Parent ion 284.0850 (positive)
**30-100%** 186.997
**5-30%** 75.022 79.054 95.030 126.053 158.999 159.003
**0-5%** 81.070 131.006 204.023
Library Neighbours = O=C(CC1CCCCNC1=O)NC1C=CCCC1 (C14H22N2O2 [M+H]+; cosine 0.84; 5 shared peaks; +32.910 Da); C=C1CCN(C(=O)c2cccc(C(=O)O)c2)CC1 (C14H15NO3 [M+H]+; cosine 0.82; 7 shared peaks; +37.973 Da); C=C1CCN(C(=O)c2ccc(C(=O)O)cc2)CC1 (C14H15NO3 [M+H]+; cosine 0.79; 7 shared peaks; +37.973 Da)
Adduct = [M+H-H2O]+
Formula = C14H17ClFNO3
Precursor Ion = C14H16ClFNO2+
Fragments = 204.023 C8H8ClFNO2+; 186.997 C8H5ClFO2+; 131.006 C6H5ClF+; 95.030 C6H4F+; 79.054 C6H7+
Smiles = COc1cc(Cl)c(F)c(C(=O)NCC2CCCC2O)c1
Name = 3-chloro-2-fluoro-N-{[(1S,2R)-2-hydroxycyclopentyl]methyl}-5-methoxybenzamide
Instrument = Bruker timsTOF Pro 2
Collision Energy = 40 eV
Ccs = 162.2
